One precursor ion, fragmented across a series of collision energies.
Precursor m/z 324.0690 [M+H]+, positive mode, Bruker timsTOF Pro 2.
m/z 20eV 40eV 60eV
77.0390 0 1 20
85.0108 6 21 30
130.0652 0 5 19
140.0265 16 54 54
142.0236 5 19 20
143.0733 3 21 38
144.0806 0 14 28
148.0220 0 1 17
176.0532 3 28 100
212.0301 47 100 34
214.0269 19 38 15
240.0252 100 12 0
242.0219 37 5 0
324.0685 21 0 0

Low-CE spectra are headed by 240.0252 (C11H11ClNOS+); high-CE spectra are headed by 176.0532 (C10H10NS+).
Formula: C13H14ClN5OS
Smiles: Cn1nnnc1SC1CCCN(c2ccccc2Cl)C1=O
